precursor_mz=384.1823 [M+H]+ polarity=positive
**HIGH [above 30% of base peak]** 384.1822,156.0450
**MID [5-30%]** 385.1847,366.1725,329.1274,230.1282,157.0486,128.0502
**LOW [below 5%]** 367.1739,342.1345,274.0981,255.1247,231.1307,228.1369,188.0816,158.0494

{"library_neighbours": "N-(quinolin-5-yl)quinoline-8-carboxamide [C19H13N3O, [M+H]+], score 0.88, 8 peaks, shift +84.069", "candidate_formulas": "C23H21N5O (+1.1 ppm), C13H27F5N3O2P (-2.8 ppm), C12H26F5N5OS (-7.3 ppm), C17H25F4NO4 (+8.0 ppm); 65 CHNOPSFCl formulas within 10 ppm", "formula": "C23H21N5O", "smiles": "O=C(Nc1ccc(-c2nnc3n2CCCCC3)cc1)c1cccc2cccnc12", "instrument": "Bruker timsTOF Pro 2", "collision_energy": "40 eV", "ccs": "200.9"}
